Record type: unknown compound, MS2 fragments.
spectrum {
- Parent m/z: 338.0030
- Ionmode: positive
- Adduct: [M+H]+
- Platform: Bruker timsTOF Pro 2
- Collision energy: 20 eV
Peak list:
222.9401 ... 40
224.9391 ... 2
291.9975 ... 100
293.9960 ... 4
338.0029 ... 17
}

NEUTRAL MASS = 336.9950
PRECURSOR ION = C14H13BrNO4+
FRAGMENTS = 291.9975 C13H11BrNO2+; 222.9401 C9H4BrO2+
NEUTRAL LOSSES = CH2O2 (formic acid (or H2O + CO)) to 291.9975
FORMULA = C14H12BrNO4
RDBE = 9
GROUPS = carboxylic acid, amide, benzene ring, pyrrolidine, furan, aryl bromide
SMILES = O=C(O)C1CCCN1C(=O)c1cc2cccc(Br)c2o1
